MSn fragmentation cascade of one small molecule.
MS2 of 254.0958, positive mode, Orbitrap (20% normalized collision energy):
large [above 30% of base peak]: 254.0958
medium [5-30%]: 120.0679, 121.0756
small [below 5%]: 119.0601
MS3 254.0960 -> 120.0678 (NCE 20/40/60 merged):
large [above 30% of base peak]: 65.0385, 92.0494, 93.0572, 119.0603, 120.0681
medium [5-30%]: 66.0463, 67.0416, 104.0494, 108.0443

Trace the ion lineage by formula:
C11H16N3O2S+ -(C4H8NO2S)-> C7H8N2+
Q: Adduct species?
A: [M+H]+
Q: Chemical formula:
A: C11H15N3O2S
Q: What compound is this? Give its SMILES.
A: O=S(=O)(N1CCCC1)N1CCc2cccnc21
